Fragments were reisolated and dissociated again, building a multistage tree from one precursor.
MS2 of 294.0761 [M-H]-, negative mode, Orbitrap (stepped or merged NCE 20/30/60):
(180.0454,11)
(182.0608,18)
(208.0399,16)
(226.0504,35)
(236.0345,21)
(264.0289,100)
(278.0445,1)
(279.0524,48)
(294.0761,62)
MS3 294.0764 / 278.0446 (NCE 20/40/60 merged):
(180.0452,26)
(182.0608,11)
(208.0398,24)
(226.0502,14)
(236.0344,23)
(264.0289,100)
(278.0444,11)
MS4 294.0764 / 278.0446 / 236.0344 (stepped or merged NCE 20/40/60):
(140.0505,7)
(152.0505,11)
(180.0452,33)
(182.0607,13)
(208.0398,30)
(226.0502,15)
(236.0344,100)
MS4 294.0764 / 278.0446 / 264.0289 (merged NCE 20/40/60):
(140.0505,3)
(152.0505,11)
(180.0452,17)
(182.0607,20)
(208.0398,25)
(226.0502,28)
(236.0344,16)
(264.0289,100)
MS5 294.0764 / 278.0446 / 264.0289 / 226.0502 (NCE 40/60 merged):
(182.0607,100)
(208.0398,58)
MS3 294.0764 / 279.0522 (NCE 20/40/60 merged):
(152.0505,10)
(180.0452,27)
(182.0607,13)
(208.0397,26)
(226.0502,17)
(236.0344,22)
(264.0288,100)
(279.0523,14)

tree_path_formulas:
C17H12NO4-, minus CH4 gives C16H8NO4-, minus C2H2O gives C14H6NO3-
C17H12NO4-, minus CH4 gives C16H8NO4-, minus CH2 gives C15H6NO4-
C17H12NO4-, minus CH3 gives C16H9NO4-
Empirical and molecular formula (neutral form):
C17H13NO4
Assigned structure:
COc1c(OC)c(O)c2c3c(cc4ccccc42)NC(=O)c13
Compound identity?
Piperolactam D
